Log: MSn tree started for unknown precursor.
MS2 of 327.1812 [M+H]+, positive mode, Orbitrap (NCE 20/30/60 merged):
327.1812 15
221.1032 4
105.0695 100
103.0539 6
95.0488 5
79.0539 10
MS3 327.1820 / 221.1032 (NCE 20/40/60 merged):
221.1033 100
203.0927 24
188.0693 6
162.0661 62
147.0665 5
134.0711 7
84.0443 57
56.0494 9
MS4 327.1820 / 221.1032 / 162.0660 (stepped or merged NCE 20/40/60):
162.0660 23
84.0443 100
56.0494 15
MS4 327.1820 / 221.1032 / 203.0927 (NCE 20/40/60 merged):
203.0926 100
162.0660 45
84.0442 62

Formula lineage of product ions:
C18H23N4O2+, minus C8H10 gives C10H13N4O2+, minus C2H5NO gives C8H8N3O+
C18H23N4O2+, minus C8H10 gives C10H13N4O2+, minus H2O gives C10H11N4O+
{"formula": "C18H22N4O2", "smiles": "Cc1ccccc1CN(C)C(=O)c1ccnc(N2CCOCC2)n1"}
